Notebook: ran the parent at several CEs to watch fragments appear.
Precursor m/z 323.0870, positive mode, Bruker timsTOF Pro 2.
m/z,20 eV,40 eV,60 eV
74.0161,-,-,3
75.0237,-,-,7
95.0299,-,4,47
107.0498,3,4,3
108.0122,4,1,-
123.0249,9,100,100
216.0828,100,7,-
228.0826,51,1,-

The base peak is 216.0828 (C13H11FNO+) when the collision energy is low and 123.0249 (C7H4FO+) when it is high.
adduct	[M+H]+
fragments	228.0826 C14H11FNO+, 216.0828 C13H11FNO+, 123.0249 C7H4FO+, 95.0299 C6H4F+
formula	C15H15FN2O3S
smiles	CS(=O)(=O)NCc1ccc(NC(=O)c2ccccc2F)cc1
